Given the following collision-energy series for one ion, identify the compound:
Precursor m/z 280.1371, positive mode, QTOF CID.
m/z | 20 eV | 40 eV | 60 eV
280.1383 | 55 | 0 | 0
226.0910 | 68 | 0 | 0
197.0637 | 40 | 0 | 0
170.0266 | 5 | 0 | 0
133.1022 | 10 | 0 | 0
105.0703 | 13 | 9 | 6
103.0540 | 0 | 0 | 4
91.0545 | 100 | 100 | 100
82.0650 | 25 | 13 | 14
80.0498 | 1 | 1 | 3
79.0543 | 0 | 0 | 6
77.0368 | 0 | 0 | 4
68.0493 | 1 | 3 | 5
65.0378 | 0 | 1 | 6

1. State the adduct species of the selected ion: [M+H-NH3]+
2. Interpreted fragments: 226.0910 C11H16NO2S+, 197.0637 C10H13O2S+, 82.0650 C5H8N+
3. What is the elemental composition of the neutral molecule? C15H24N2O2S
4. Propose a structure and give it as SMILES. CC(C)(C)c1ccccc1S(=O)(=O)N1CCC(N)CC1
